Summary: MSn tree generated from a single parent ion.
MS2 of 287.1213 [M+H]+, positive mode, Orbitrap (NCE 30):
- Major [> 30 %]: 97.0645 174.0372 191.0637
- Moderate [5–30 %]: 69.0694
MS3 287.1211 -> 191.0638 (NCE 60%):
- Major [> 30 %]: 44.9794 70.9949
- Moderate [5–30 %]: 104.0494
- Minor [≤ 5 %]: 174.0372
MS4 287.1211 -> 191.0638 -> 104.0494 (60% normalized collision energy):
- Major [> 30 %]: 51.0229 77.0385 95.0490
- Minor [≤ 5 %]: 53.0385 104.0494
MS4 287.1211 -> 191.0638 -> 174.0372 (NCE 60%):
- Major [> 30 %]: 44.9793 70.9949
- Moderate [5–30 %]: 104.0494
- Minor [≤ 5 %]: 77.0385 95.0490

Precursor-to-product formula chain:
C16H19N2OS+ -(C6H8O)-> C10H11N2S+ -(H3N)-> C10H8NS+
Provide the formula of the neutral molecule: C16H18N2OS
Proposed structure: CC1(C)CC1C(=O)NCc1csc(-c2ccccc2)n1
